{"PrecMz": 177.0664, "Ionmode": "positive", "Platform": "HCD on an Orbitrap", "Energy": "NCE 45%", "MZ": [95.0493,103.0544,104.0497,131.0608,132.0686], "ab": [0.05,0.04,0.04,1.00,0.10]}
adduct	[M+H]+
formula	C9H8N2O2
smiles	O=C(O)Cc1ccc2cn[nH]c2c1
name	2-(1H-indazol-6-yl)acetic acid
